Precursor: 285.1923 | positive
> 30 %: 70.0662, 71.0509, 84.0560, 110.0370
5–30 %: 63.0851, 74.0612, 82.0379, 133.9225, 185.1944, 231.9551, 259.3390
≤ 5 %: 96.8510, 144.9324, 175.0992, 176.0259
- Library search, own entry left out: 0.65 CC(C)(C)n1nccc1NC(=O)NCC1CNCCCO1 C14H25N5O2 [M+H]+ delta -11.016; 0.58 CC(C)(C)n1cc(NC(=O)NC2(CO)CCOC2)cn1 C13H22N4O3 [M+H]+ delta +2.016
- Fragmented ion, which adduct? [M+H]+
- Possible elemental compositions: C13H24N4O3 (+0.6 ppm), C8H25ClN8O (+3.7 ppm), C11H21FN8 (-8.1 ppm), C13H24F4N2 (-8.9 ppm); 8 CHNOPSFCl formulas within 10 ppm
- Elemental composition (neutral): C13H24N4O3
- Resolved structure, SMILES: COCCC(CO)NC(=O)Nc1cnn(C(C)(C)C)c1
- Any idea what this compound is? 1-(1-tert-butyl-1H-pyrazol-4-yl)-3-(1-hydroxy-4-methoxybutan-2-yl)urea
- Instrument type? Bruker timsTOF Pro 2
- CE: 60 eV
- Collision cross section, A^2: 168.5
